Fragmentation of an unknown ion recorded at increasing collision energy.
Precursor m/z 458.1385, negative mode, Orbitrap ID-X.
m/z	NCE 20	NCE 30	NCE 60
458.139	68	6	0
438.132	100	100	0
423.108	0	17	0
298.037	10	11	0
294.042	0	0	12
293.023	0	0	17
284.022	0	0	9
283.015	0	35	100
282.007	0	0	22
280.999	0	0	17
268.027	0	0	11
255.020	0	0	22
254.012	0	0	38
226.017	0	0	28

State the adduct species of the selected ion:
[M-H]-
From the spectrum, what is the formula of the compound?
C22H23ClFN5O3
Assigned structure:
COc1cc2ncnc(Nc3cccc(Cl)c3F)c2cc1OC(=O)N1CCN(C)CC1C
